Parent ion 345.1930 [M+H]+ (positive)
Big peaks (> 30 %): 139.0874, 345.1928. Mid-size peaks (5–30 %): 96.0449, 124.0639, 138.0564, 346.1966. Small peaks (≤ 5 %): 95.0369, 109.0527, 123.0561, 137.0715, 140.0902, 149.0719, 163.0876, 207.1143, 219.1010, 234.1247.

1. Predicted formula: C18H24N4O3
2. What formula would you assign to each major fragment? 207.1143 C11H15N2O2+, 139.0874 C7H11N2O+, 138.0564 C7H8NO2+, 124.0639 C6H8N2O+, 96.0449 C5H6NO+
3. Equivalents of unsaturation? 9
4. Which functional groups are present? amide; pyridine; pyrrolidine
5. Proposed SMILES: CCCc1cc(C(=O)N2CCC(Oc3cccnc3N(C)C)C2)no1
6. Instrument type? Bruker timsTOF Pro 2
7. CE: 20/40/60 eV combined
8. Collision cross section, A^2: 179.7
